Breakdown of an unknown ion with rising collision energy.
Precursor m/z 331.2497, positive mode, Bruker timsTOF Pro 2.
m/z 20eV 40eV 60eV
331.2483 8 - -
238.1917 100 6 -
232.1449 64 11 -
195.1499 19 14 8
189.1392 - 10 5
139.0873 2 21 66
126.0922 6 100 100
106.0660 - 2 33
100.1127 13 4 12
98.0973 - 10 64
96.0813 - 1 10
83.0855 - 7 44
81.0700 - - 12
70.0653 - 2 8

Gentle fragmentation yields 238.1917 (C13H24N3O+) as the main ion, while stronger fragmentation makes 126.0922 (C7H12NO+) the main ion.
1. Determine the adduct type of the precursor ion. [M+H]+
2. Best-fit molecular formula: C19H30N4O
3. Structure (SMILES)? CC1CCCCN1C(=O)NC1CCN(CCc2ccncc2)CC1
4. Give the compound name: 2-methyl-N-{1-[2-(pyridin-4-yl)ethyl]piperidin-4-yl}piperidine-1-carboxamide
